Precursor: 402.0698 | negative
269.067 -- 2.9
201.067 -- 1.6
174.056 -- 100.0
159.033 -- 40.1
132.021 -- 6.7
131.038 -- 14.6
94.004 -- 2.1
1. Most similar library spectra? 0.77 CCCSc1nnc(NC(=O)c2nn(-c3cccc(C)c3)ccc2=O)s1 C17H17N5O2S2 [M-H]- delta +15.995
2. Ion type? [M-H]-
3. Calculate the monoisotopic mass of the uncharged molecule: 403.0773
4. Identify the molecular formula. C17H17N5O3S2
5. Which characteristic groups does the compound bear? amide, methoxy, thioether, benzene ring
6. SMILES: CCCSc1nnc(NC(=O)c2nn(-c3ccc(OC)cc3)ccc2=O)s1
7. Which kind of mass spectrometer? Bruker timsTOF Pro 2
8. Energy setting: 40 eV
9. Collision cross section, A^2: 210.0
